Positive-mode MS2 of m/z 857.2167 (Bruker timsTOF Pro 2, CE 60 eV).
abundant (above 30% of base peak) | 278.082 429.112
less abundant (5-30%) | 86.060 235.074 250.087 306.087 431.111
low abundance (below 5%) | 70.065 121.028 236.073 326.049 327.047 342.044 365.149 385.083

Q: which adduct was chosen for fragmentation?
[2M+H]+
Anyone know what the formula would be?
C21H20N2O6S
What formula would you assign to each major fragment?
278.082 C17H12NO3+; 250.087 C16H12NO2+; 86.060 C4H8NO+
Annotated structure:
Cc1ccc(NC(=O)c2cc(=O)c3ccccc3o2)cc1S(=O)(=O)N1CCOCC1
Which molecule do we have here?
N-[4-methyl-3-(morpholine-4-sulfonyl)phenyl]-4-oxo-4H-chromene-2-carboxamide
